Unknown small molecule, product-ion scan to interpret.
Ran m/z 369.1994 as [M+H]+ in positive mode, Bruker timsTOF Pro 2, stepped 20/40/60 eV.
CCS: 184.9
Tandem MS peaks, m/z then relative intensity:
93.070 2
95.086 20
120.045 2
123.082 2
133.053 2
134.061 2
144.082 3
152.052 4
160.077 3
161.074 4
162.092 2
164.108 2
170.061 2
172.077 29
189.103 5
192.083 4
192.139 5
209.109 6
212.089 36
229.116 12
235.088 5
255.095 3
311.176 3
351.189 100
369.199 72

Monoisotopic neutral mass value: 368.1911. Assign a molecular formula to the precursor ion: C19H27F2N2O3+. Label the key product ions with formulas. 351.189 C19H25F2N2O2+, 212.089 C11H12F2NO+, 95.086 C7H11+. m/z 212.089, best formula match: C11H12F2NO+. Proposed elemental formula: C19H26F2N2O3. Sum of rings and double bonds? 7. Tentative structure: O=C(CC1(O)CCCCC1)NC1CCN(c2ccccc2OC(F)F)C1. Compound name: N-{1-[2-(difluoromethoxy)phenyl]pyrrolidin-3-yl}-2-(1-hydroxycyclohexyl)acetamide.
